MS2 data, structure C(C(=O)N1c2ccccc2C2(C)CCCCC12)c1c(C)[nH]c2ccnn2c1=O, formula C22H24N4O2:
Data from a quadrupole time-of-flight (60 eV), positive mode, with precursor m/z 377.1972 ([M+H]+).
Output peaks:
77.039/14.6 C6H5+;79.055/14.3 C6H7+;106.066/27.6 C7H8N+;108.057/7.6 C5H6N3+;118.029/2.2 C7H4NO+;120.082/8.9 C8H10N+;132.081/3.3 C9H10N+;133.053/5.0;134.061/34.5 C8H8NO+;162.067/100.0 C8H8N3O+;188.145/3.6 C13H18N+
Collision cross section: 191.4
